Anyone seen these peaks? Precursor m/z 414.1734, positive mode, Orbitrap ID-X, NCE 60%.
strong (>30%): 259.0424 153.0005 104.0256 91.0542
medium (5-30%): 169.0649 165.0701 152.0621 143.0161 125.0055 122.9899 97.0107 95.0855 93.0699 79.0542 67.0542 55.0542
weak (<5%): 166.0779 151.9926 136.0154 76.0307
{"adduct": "[M+H]+", "formula": "C23H27NO4S", "groups": "amide; benzene ring", "smiles": "CC1(CNC(=O)c2cccc(S(=O)(=O)Cc3ccccc3)c2)CCOC1C1CC1"}
